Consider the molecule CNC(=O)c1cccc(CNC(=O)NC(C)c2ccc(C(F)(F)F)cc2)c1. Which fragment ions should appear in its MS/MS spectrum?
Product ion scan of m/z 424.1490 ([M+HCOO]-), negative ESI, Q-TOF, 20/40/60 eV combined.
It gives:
major (over 30%): 189.068 / 358.139 / 378.145 [C19H19F3N3O2-] / 424.151. moderate (5 to 30%): 145.027 [C7H4F3-] / 161.073 [C9H9N2O-] / 338.133. minor (up to 5%): 104.051 [C7H6N-] / 132.046 [C8H6NO-] / 163.087 [C9H11N2O-] / 269.110 / 318.127.
